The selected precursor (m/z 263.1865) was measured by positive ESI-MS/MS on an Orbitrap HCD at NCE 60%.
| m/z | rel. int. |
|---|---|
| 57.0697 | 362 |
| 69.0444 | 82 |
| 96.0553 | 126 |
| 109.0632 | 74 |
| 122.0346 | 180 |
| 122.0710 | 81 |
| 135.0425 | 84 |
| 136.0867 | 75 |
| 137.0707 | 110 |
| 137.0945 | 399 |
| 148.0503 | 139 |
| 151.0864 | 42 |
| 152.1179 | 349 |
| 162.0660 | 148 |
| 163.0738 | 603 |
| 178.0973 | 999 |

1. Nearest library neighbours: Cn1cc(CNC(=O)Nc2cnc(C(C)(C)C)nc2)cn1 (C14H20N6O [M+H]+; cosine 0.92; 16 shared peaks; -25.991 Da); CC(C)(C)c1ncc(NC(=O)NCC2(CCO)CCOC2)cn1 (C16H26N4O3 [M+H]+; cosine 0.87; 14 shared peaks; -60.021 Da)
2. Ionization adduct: [M+H]+
3. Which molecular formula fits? C14H22N4O
4. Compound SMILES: CC1CC(NC(=O)Nc2cnc(C(C)(C)C)nc2)C1
5. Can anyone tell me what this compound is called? 1-(2-tert-butylpyrimidin-5-yl)-3-(3-methylcyclobutyl)urea
